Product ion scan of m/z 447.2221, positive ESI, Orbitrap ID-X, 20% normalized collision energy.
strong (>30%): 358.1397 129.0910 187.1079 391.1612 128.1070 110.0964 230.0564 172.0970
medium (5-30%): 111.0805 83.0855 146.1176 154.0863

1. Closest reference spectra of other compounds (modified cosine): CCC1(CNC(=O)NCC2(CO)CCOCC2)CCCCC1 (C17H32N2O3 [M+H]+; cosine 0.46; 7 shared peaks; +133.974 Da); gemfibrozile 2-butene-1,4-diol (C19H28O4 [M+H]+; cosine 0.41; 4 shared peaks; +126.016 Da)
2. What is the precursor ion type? [M+H]+
3. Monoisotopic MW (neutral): 446.2165
4. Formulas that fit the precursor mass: C16H31FN10S2 (-2.3 ppm), C14H31FN6O9 (+2.6 ppm), C22H38O5S2 (-2.8 ppm), C22H30N4O6 (-3.8 ppm); 74 CHNOPSFCl formulas within 5 ppm
5. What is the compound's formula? C22H30N4O6
6. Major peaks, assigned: 391.1612 C18H23N4O6+, 358.1397 C18H20N3O5+, 230.0564 C11H8N3O3+, 187.1079 C8H15N2O3+, 172.0970 C8H14NO3+, 129.0910 C7H13O2+, 128.1070 C7H14NO+, 110.0964 C7H12N+
7. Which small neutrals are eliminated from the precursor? C4H8 (butene) to 391.1612
8. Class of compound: Benzenoids > Benzene and substituted derivatives > Phenylcarbamic acid esters
9. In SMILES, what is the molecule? CC(C)(C)OC(=O)Nc1ccc(-c2cc(C(=O)NCCCCCCC(=O)NO)no2)cc1
